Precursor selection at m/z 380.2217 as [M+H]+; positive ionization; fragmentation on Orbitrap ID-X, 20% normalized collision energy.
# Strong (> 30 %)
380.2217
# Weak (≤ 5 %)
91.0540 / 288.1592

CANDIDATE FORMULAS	C24H29NO3 (-0.8 ppm), C16H33N3O5S (+0.9 ppm), C16H31ClFN5O2 (-1.6 ppm), C11H28F3N7O4 (-2.8 ppm), C18H35Cl2N3O (-3.4 ppm); 22 CHNOPSFCl formulas within 5 ppm
FORMULA	C24H29NO3
CLASS	Organoheterocyclic compounds > Piperidines > Benzylpiperidines
SMILES	COc1cc2c(cc1OC)C(=O)C(CC1CCN(Cc3ccccc3)CC1)C2
NAME	donepezil
